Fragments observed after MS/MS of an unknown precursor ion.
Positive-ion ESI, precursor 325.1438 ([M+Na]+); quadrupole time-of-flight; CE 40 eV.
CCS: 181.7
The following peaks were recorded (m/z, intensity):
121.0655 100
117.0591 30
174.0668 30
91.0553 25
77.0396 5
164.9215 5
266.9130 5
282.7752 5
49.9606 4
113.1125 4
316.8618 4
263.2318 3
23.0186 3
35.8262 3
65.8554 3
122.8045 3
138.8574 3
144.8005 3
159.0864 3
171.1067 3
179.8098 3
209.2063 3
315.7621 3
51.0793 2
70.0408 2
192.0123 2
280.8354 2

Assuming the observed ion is [M+Na]+, M is 325.1438 - 22.9892 = 302.1546 Da.
Accurate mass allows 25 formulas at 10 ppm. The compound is C16H19FN4O (+1.0 ppm, 9 rings plus double bonds).
Can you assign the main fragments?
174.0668 C9H8N3O+, loss of C7H11FNNa
121.0655 C8H9O+, loss of C8H10FN4Na
Substructures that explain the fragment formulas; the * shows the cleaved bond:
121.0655 *C(=O)Cc1cccc(*)c1
Output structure n1nc(C2CCC2)n(C)c1CNC(=O)Cc1cccc(F)c1, formula C16H19FN4O.
